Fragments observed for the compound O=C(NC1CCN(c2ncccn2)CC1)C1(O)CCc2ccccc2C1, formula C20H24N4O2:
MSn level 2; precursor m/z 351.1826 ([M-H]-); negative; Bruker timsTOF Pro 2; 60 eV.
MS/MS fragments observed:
+++ [> 30 %]:
129.0711 [C10H9-]	94.0410 [C4H4N3-]
++ [5–30 %]:
127.0555 [C10H7-]	128.0638 [C10H8-]	169.0662 [C12H9O-]	143.0502 [C10H7O-]	120.0566 [C6H6N3-]	145.0653 [C10H9O-]	147.0683 [C7H7N4-]
+ [≤ 5 %]:
196.0771 [C13H10NO-]	143.0862 [C11H11-]	177.1146 [C9H13N4-]
